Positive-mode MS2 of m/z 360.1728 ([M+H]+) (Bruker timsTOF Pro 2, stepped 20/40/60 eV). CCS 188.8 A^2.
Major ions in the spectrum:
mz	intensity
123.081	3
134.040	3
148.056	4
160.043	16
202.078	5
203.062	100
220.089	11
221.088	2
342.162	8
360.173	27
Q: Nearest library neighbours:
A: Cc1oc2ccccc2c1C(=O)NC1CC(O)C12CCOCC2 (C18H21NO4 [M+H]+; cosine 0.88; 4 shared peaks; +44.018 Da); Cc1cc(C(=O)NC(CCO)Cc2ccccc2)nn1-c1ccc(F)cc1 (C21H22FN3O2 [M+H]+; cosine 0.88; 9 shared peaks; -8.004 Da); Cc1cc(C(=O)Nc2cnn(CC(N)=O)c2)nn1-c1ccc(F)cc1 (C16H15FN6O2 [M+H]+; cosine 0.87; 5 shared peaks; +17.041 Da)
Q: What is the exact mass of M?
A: 359.1645
Q: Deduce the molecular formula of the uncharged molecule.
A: C19H22FN3O3
Q: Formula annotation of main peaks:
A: 220.089 C11H11FN3O+, 203.062 C11H8FN2O+, 160.043 C9H5FN2+
Q: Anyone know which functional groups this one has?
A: amide, alcohol, benzene ring, pyrazole, aryl fluoride
Q: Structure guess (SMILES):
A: Cc1cc(C(=O)NC2CC(O)C23CCOCC3)nn1-c1cccc(F)c1
